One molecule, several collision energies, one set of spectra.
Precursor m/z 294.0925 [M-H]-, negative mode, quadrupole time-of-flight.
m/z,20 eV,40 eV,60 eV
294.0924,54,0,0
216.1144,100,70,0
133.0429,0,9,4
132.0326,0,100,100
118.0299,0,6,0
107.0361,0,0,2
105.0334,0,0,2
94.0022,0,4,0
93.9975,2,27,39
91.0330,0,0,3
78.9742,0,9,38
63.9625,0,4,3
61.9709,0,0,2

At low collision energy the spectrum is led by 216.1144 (C12H14N3O-); at high energy, 132.0326 (C7H4N2O-) takes over.
FRAGMENTS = 216.1144 C12H14N3O-; 132.0326 C7H4N2O-; 93.9975 CH4NO2S-; 78.9742 HNO2S-
FORMULA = C13H17N3O3S
SMILES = CS(=O)(=O)NC1CCCN(c2nc3ccccc3o2)C1
